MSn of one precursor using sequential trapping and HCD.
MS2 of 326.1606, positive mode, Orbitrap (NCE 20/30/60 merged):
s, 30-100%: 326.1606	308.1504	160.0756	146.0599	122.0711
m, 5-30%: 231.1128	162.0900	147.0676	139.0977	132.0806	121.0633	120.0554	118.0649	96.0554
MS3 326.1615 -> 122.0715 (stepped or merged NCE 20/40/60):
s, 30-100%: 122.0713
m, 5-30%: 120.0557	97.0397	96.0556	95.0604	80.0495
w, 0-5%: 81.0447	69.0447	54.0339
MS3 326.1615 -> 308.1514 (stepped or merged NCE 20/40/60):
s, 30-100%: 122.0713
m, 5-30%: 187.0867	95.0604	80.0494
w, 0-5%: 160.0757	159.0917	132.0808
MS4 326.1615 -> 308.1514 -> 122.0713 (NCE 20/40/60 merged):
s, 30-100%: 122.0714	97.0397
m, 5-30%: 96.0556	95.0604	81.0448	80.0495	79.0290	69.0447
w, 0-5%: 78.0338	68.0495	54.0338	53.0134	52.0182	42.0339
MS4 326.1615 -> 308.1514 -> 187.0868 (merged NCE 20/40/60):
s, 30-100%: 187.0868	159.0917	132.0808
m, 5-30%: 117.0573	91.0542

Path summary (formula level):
C17H20N5O2+ -(C11H12N2O2)-> C6H8N3+
C17H20N5O2+ -(H2O)-> C17H18N5O+ -(C11H10N2O)-> C6H8N3+
C17H20N5O2+ -(H2O)-> C17H18N5O+ -(C6H7N3)-> C11H11N2O+
Determine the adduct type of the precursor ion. [M+H]+. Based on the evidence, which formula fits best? C17H19N5O2. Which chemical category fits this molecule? Organoheterocyclic compounds > Indoles and derivatives > N-alkylindoles. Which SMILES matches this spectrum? Cn1ccc2c(OCC(=O)NCCNc3ncccn3)cccc21.
